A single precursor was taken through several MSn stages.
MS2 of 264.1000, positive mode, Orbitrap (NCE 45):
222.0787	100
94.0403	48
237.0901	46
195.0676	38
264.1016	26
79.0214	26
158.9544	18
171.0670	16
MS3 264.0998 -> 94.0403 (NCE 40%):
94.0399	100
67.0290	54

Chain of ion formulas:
C13H10N7+ -(C9H6N4)-> C4H4N3+
1. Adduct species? [M+H-H2O]+
2. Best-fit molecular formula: C13H11N7O
3. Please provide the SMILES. Nc1nccnc1C(=O)Nc1ccccc1-c1ncn[nH]1
